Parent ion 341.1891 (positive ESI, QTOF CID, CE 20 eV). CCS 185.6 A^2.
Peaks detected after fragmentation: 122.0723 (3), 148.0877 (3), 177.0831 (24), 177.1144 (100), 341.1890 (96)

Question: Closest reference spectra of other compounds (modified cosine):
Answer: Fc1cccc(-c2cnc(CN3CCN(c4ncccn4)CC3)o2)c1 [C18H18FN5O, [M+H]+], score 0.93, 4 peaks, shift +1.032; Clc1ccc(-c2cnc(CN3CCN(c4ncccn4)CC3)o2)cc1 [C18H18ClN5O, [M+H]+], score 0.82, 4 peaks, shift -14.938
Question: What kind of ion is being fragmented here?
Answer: [M+H]+
Question: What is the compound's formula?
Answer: C18H21FN6
Question: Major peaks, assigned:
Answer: 177.1144 C9H13N4+, 177.0831 C10H10FN2+, 122.0723 C6H8N3+
Question: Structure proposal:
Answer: CCn1c(CN2CCN(c3ncccn3)CC2)nc2cc(F)ccc21
